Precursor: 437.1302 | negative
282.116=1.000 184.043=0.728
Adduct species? [M+Cl]-. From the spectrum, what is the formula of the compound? C21H26N2O4S. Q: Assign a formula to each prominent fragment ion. 282.116 C14H20NO3S-. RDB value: 10. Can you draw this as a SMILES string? Cc1ccc(C)c(S(=O)(=O)NC2CCCC(OC(=O)Nc3ccccc3)C2)c1. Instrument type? Orbitrap ID-X. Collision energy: NCE 60.
